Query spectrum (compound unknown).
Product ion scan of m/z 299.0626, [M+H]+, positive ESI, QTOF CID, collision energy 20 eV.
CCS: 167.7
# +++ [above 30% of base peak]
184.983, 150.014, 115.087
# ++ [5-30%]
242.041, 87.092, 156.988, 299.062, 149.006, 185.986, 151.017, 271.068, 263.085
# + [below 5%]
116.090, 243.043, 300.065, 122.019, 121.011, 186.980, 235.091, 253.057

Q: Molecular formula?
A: C13H15ClN2O2S
Q: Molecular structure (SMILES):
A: C1C(C(=O)N2CCCNC(=O)C2)C1c1ccc(Cl)s1
